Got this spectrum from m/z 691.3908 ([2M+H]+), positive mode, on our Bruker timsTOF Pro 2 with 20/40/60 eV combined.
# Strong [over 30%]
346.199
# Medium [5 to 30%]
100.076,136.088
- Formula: C16H23N7O2
- Assign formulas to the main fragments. 346.199 C16H24N7O2+; 136.088 C7H10N3+; 100.076 C5H10NO+
- Characteristic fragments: 100.076 = methylene-morpholinium
- Give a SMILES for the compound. O=C(CN1CCOCC1)Nc1cnn(Cc2nnc3n2CCCC3)c1
